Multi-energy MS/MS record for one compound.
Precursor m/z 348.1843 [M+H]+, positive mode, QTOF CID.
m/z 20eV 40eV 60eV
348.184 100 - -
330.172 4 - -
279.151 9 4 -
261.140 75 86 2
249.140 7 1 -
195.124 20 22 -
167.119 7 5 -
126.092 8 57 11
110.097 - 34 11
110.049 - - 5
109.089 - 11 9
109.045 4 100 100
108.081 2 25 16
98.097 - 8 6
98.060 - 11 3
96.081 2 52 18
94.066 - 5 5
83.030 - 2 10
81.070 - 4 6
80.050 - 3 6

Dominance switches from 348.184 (C17H23FN5O2+) to 109.045 (C7H6F+) across the collision energy range.
Q: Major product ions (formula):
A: 261.140 C15H18FN2O+, 195.124 C9H15N4O+, 126.092 C7H12NO+, 110.097 C7H12N+, 109.045 C7H6F+, 108.081 C7H10N+, 98.060 C5H8NO+, 96.081 C6H10N+
Q: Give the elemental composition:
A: C17H22FN5O2
Q: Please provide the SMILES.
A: O=C(CN1CCCC(O)(Cn2ccnn2)C1)NCc1ccc(F)cc1
Q: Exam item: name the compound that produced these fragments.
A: N-[(4-fluorophenyl)methyl]-2-{3-hydroxy-3-[(1H-1,2,3-triazol-1-yl)methyl]piperidin-1-yl}acetamide
